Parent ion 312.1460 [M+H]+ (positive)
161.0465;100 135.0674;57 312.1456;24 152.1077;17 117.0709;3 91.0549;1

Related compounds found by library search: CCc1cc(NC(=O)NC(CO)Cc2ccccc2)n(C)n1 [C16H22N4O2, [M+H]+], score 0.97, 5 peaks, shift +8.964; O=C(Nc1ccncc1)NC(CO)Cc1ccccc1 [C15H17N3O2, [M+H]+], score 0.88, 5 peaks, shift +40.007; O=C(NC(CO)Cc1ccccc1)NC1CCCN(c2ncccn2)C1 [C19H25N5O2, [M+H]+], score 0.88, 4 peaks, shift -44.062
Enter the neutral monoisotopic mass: 311.1382
What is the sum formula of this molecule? C16H17N5O2
Formula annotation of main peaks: 161.0465 C7H5N4O+, 152.1077 C9H14NO+, 135.0674 C6H7N4+
Can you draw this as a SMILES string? O=C(Nc1nnc2ccccn12)NC(CO)Cc1ccccc1
Instrument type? Bruker timsTOF Pro 2
Which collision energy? 20 eV
Collision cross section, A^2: 173.2
